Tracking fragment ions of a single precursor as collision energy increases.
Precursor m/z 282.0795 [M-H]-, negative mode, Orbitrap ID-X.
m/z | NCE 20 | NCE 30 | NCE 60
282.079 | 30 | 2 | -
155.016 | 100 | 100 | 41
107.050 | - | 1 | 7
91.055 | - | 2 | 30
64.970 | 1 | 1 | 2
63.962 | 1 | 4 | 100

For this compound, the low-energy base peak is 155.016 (C7H7O2S-) and the high-energy base peak is 63.962 (O2S-).
Can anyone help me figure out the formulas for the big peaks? 155.016 C7H7O2S-, 91.055 C7H7-, 63.962 O2S-
What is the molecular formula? C13H17NO4S
Annotation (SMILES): Cc1ccc(S(=O)(=O)N2CCCCC2C(=O)O)cc1
Which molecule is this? 1-(Toluene-4-sulfonyl)-piperidine-2-carboxylic acid
